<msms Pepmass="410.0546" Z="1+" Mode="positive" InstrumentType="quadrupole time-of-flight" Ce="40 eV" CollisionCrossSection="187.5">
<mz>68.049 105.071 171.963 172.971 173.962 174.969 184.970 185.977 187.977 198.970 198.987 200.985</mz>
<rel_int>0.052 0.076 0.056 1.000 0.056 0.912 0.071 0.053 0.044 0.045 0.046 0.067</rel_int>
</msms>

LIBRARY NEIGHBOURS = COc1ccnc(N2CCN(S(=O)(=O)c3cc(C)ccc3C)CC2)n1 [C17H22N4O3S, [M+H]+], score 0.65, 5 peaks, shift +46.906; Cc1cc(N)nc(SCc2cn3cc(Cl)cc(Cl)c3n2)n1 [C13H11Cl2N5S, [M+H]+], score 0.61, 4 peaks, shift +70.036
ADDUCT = [M+H]+
NEUTRAL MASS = 409.0460
FORMULA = C17H20BrN3O2S
FRAGMENTS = 184.970 C6H6BrN2+, 172.971 C5H6BrN2+, 105.071 C8H9+
RDBE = 9
GROUPS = sulfonamide; benzene ring; pyridine; piperazine; aryl bromide
SMILES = Cc1ccc(S(=O)(=O)N2CCN(c3ccc(Br)cn3)CC2)cc1C
